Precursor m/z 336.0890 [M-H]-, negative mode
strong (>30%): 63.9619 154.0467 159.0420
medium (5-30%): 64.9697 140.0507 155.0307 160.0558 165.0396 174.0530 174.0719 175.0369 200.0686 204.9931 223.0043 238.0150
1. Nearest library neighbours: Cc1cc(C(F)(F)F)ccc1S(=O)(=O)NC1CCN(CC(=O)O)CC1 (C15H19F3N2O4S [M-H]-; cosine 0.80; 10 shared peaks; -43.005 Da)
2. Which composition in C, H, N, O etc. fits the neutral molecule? C14H18F3NO3S
3. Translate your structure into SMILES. Cc1cc(C(F)(F)F)ccc1S(=O)(=O)NC1CCCOCC1
4. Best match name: 2-methyl-N-(oxepan-4-yl)-4-(trifluoromethyl)benzene-1-sulfonamide
5. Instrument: Orbitrap ID-X
6. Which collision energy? NCE 60
